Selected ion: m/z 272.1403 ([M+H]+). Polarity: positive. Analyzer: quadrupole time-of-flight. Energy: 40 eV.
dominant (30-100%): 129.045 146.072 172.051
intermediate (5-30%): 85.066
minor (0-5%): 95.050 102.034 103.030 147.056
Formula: C15H17N3O2. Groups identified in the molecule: amide, methoxy, pyridine. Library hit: 2-(1-methoxycyclobutyl)-N-(1,6-naphthyridin-5-yl)acetamide. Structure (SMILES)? N(C(=O)CC1(OC)CCC1)c1nccc2ncccc12.
